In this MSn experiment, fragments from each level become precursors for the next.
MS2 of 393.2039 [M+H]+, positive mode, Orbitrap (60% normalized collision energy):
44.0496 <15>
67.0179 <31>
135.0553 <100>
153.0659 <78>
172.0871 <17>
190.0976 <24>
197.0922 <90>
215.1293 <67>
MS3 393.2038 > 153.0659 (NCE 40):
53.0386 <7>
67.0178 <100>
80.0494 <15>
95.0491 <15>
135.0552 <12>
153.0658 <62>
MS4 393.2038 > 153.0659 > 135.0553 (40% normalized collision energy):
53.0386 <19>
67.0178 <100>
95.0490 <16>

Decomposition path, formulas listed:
C21H25N6O2+ -(C14H16N4)-> C7H9N2O2+ -(H2O)-> C7H7N2O+
formula: C21H24N6O2
smiles: C1c2c(C(=O)N3CCn4c(Cc5ccccc5)nnc4C3)n[nH]c2C(C)OC1C
